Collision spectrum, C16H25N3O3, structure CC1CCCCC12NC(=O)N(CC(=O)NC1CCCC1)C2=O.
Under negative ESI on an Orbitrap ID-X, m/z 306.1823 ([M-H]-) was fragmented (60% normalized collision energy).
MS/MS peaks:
41.998 (1.00) / 84.008 (0.04) / 138.091 (0.03) / 139.087 (0.04) / 141.102 (0.17) / 167.081 (0.05) / 181.097 (0.15) / 195.112 (0.03)
